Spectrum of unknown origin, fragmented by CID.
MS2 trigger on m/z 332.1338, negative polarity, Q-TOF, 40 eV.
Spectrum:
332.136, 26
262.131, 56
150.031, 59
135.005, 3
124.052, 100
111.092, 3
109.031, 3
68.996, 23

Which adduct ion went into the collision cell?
[M-H]-
Anyone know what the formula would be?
C13H18F3N5O2
Give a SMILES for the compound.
COc1nccc(NC(=O)N2CCN(C(C)C(F)(F)F)CC2)n1
